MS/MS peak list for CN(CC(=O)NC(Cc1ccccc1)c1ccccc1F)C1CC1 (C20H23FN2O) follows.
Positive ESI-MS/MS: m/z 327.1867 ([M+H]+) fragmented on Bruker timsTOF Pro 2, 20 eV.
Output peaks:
strong (>30%): 84.082 199.092 327.187
medium (5-30%): 129.103
weak (<5%): 179.086
